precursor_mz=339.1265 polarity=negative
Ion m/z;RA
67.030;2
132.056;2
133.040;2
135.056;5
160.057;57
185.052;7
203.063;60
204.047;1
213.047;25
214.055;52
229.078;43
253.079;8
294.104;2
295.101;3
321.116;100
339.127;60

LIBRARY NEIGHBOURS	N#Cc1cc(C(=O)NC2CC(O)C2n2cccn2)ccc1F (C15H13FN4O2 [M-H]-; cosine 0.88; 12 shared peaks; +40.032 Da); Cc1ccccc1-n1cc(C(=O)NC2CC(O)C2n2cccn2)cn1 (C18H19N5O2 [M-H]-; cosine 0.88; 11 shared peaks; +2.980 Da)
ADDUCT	[M-H]-
FORMULA	C18H17FN4O2
FRAGMENTS	321.116 C18H14FN4O-; 253.079 C15H10FN2O-; 229.078 C13H10FN2O-; 214.055 C12H7FN2O-; 213.047 C12H6FN2O-; 203.063 C11H8FN2O-; 185.052 C11H6FN2-; 160.057 C10H7FN-
SMILES	Cc1nc2cc(F)ccc2cc1C(=O)NC1CC(O)C1n1cccn1
INSTRUMENT	Bruker timsTOF Pro 2
COLLISION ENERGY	stepped 20/40/60 eV
CCS	179.4
